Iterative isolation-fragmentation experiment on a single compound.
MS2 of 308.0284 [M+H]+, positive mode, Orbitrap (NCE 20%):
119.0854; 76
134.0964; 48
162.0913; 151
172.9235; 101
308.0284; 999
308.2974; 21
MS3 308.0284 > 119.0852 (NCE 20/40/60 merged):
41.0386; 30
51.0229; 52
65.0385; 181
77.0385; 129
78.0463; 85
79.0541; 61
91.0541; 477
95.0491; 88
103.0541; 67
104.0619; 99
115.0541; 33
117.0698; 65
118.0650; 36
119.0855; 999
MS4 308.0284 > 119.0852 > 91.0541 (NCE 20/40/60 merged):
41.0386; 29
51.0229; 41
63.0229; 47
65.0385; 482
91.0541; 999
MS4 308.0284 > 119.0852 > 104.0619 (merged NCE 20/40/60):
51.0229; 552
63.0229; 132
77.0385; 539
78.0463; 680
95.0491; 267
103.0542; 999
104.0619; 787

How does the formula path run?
C14H15BrNO2+ -(C5H4BrNO2)-> C9H11+ -(C2H4)-> C7H7+
C14H15BrNO2+ -(C5H4BrNO2)-> C9H11+ -(CH3)-> C8H8+
FORMULA: C14H14BrNO2
SMILES: Cc1cc(C)c(NC(=O)c2ccc(Br)o2)c(C)c1
NAME: 5-bromo-N-mesityl-2-furamide
